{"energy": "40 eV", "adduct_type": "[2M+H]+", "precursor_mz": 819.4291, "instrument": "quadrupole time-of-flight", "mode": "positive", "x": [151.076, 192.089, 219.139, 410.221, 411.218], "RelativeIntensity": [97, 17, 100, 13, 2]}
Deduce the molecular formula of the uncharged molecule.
C22H27N5O3
What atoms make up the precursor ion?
C44H55N10O6+
Major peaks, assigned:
219.139 C14H19O2+, 192.089 C8H10N5O+, 151.076 C9H11O2+
Contained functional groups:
amide; methoxy; benzene ring; pyrimidine
Connectivity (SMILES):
COc1cc(C(C)NC(=O)c2nc3nc(C)cc(C)n3n2)ccc1OC1CCCC1
